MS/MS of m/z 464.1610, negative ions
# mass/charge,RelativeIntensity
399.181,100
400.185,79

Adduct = [M+Cl]-
Candidate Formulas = C23H23N7O2 (+0.6 ppm), C20H32FN3O2S2 (-0.9 ppm), C16H33Cl2N5O4 (+1.5 ppm), C22H28ClN5O2 (-3.6 ppm), C18H37FNO3PS2 (-4.8 ppm); 58 CHNOPSFCl formulas within 5 ppm
Formula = C23H23N7O2
Fragments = 399.181 C22H21N7O-
Rdbe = 16
Smiles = CN1CCN(c2nc(Nc3ccc4c(c3)OCO4)c3cnn(-c4ccccc4)c3n2)CC1
Instrument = Orbitrap ID-X
Collision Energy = 60% (normalized)
